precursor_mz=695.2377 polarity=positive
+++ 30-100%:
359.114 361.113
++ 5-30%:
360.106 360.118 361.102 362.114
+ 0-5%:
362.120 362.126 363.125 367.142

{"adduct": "[2M+Na]+", "formula": "C17H21ClN2O3", "instrument": "Bruker timsTOF Pro 2", "collision_energy": "40 eV", "ccs": "246.6"}
